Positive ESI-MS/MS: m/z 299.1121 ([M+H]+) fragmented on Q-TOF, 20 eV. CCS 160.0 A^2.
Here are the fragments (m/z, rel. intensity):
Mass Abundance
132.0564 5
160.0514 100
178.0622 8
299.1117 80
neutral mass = 298.1041
formula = C13H13F3N4O
smiles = n1ccc(C(=O)N(C)C2(C(F)(F)F)CC2)c2ncn(C)c12
